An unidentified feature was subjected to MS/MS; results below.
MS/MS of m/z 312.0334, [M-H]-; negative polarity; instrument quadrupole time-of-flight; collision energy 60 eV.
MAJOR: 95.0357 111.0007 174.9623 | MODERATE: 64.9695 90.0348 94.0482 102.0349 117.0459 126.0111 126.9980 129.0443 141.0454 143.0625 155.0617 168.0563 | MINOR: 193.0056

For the [M-H]- case the neutral comes to 312.0334 + 1.0073 = 313.0407 Da.
Accurate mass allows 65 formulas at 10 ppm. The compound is C11H12ClN5O2S (+2.1 ppm, 8 rings plus double bonds).
Consistent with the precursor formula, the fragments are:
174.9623 C6H4ClO2S-, loss of C5H7N5
111.0007 C6H4Cl-, loss of C5H7N5O2S
95.0357 C3H3N4-, loss of C8H8ClNO2S
64.9695 HO2S-, loss of C11H10ClN5
Match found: C11H12ClN5O2S / O=S(=O)(c1cccc(Cl)c1)N1CCC(c2nn[nH]n2)C1
